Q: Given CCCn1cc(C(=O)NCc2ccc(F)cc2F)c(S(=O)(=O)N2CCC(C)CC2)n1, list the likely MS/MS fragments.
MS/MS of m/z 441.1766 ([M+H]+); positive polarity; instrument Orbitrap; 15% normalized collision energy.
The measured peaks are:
441.176 999
298.122 630
127.035 75
398.171 61
342.072 41
169.043 34
112.075 32
100.112 20
